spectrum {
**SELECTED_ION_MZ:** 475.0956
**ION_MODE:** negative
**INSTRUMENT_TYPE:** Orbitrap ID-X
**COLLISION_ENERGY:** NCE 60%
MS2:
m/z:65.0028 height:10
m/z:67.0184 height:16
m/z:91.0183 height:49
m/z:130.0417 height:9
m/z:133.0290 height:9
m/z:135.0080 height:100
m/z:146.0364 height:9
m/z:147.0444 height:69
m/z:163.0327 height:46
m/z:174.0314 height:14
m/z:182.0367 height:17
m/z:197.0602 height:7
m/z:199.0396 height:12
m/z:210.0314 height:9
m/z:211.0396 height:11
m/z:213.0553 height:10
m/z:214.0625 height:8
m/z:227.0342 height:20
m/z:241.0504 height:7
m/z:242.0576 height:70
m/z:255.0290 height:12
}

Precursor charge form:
[M-H]-
Formulas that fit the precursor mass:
C28H17ClN4O2 (-2.4 ppm), C25H20N2O6S (-2.8 ppm), C31H18F2OS (-3.7 ppm), C12H19F3N8O7S (-4.4 ppm); 226 CHNOPSFCl formulas within 5 ppm
Empirical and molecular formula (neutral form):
C25H20N2O6S
Report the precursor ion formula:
C25H19N2O6S-
Proposed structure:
COc1ccc(OC)c(C2C(C(=O)c3ccco3)=C(O)C(=O)N2c2nc3ccc(C)cc3s2)c1
